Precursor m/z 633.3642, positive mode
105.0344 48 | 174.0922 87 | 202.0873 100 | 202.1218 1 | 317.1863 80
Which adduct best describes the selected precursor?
[2M+H]+
Give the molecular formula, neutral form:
C18H24N2O3
Any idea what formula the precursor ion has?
C36H49N4O6+
Groups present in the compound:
amide; alcohol; benzene ring; piperidine; pyrrolidine
Assigned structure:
C(=O)(c1ccccc1)N1CCCC1C(=O)N1CCC(CO)CC1
Identify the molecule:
[1-(1-benzoylpyrrolidine-2-carbonyl)piperidin-4-yl]methanol
Instrument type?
Bruker timsTOF Pro 2
Collision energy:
stepped 20/40/60 eV
CCS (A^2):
234.7
